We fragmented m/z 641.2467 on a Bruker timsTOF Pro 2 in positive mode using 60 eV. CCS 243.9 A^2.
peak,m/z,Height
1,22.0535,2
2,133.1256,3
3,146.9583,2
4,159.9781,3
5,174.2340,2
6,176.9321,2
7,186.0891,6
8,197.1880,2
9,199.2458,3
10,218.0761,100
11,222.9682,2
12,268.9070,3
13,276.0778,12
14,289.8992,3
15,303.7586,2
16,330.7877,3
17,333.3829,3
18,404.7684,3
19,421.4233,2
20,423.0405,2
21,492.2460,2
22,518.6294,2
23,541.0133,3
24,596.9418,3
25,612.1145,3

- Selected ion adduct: [2M+Na]+
- Anyone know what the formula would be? C18H16FN3O
- Candidate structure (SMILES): CCc1ccccc1C(=O)Nc1c[nH]nc1-c1ccccc1F
- State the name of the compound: 2-ethyl-N-[3-(2-fluorophenyl)-1H-pyrazol-4-yl]benzamide
